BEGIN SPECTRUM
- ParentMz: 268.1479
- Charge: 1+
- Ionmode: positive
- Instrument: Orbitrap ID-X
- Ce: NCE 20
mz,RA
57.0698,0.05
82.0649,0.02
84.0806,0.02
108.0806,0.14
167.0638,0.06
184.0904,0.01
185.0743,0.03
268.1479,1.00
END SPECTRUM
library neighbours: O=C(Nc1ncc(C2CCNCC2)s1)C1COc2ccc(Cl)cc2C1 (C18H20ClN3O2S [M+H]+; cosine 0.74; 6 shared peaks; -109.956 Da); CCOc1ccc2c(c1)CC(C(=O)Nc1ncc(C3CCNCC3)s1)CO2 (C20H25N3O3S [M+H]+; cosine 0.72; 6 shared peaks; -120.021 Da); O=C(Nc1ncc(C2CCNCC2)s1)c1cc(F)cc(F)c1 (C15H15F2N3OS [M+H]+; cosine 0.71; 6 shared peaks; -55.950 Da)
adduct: [M+H]+
formula: C13H21N3OS
fragments: 167.0638 C8H11N2S+, 57.0698 C4H9+
diagnostic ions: 57.0698 = butyl cation
groups: amide; secondary amine; piperidine; thiazole
smiles: CC(C)(C)C(=O)Nc1ncc(C2CCNCC2)s1
